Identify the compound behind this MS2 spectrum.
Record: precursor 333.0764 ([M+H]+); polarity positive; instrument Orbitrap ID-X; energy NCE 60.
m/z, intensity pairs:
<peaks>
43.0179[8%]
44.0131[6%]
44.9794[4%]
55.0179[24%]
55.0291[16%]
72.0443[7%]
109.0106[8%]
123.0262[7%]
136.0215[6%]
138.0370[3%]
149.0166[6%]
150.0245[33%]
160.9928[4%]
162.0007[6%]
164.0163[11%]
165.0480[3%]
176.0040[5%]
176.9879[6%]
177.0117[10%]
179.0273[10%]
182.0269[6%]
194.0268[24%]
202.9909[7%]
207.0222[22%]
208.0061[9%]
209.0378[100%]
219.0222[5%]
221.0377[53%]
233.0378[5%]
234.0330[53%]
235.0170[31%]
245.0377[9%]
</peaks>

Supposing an [M+H]+ ion, M works out to 333.0764 - 1.0073 = 332.0691 Da.
The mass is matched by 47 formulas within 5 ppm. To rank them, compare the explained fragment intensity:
C13H12N6O3S -0.1 ppm, 100%
C10H13FN6O4S -3.5 ppm, 99%
C12H16N2O7S +3.9 ppm, 78%
On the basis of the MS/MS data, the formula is C13H12N6O3S (-0.1 ppm; 11 rings and double bonds).
Major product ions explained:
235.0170 C10H7N2O3S+, loss of C3H6N4
221.0377 C10H9N2O2S+, loss of C3H4N4O
209.0378 C9H9N2O2S+, loss of C4H4N4O
194.0268 C9H8NO2S+, loss of C4H5N5O
150.0245 C7H6N2S+, loss of C6H7N4O3
Interpreted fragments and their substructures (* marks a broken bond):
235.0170 *C(=O)Nc1nc2ccc(C(=O)OC)cc2s1
221.0377 *CC(=O)Nc1nc2ccc(C(*)=O)cc2s1
209.0378 *Nc1nc2ccc(C(=O)OC)cc2s1
194.0268 *c1nc2ccc(C(=O)OC)cc2s1
The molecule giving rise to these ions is COC(=O)c1ccc2nc(NC(=O)CCn3cnnn3)sc2c1 (C13H12N6O3S).
